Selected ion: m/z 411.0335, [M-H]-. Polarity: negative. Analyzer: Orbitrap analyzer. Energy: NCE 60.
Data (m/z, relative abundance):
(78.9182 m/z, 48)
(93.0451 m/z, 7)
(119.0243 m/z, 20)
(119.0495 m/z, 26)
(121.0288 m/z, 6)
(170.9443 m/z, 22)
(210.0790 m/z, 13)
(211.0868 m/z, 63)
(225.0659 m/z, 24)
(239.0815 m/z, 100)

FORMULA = C20H17BrN2O3
GROUPS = amide; methoxy; benzene ring; pyridine; aryl bromide
NAME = 3-[(2-bromophenoxy)methyl]-4-methoxy-N-(3-pyridinyl)benzamide
SMILES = n1cccc(NC(=O)c2ccc(OC)c(COc3ccccc3Br)c2)c1
